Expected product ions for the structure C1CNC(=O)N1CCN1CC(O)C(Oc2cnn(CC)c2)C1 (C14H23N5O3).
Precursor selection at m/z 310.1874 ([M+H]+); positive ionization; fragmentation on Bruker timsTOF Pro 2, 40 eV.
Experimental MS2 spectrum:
strong (>30%): 113.0714
medium (5-30%): 182.1294 142.0978
weak (<5%): 71.0605 70.0652 96.0813
